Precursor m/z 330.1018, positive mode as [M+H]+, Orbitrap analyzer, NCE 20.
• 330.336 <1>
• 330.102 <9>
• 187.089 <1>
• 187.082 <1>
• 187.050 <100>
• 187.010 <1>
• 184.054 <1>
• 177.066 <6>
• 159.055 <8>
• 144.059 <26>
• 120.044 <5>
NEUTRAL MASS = 329.0946
FORMULA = C15H15N5O2S
FRAGMENTS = 187.050 C10H7N2O2+, 159.055 C9H7N2O+, 144.059 C5H10N3S+
SMILES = CCCc1nnc(NC(=O)Cn2cnc3ccccc3c2=O)s1
